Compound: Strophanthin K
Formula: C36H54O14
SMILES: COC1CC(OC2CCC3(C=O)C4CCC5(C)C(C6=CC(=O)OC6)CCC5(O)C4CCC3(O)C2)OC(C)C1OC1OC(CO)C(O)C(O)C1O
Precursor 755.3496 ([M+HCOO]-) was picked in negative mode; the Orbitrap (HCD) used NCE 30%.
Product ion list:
Small peaks [up to 5%] | 59.0138 [C2H3O2-] 99.0089 [C4H3O3-] 143.0349 [C6H7O4-] 273.0967 [C12H17O7-] 547.2905 [C30H43O9-]
Mid-size peaks [5 to 30%] | 71.0138 [C3H3O2-] 73.0294 [C3H5O2-] 85.0295 [C4H5O2-] 101.0244 [C4H5O3-] 113.0245 [C5H5O3-] 159.0300 [C6H7O5-] 247.0813 [C10H15O7-] 385.2000
Big peaks [over 30%] | 161.0456 [C6H9O5-]
